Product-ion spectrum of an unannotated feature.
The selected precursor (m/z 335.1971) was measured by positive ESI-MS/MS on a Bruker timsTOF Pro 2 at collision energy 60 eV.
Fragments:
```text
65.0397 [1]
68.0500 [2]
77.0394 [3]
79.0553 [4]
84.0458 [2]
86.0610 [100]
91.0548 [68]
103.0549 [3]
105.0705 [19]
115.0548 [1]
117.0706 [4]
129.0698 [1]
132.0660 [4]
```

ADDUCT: [M+H]+
FORMULA: C18H26N2O4
SMILES: C(c1ccccc1)C(CNC(=O)N1CCOC(C(=O)O)C1)C(C)C
